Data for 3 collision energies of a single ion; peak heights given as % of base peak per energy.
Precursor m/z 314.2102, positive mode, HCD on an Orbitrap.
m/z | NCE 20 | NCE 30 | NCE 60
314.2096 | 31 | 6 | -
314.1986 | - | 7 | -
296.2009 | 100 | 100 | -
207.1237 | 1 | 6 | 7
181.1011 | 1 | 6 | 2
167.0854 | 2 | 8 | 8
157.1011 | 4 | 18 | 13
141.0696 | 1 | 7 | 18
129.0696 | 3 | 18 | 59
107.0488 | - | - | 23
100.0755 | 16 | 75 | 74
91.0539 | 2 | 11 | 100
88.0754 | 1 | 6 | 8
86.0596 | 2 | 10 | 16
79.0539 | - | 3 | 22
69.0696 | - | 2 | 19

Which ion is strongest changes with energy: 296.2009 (C20H26NO+) at the low end, 91.0539 (C7H7+) at the high end.
Q: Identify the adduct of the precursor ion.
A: [M+H]+
Q: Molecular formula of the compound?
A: C20H27NO2
Q: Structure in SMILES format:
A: OC(CC#CCN1CCOCC1)(c1ccccc1)C1CCCC1
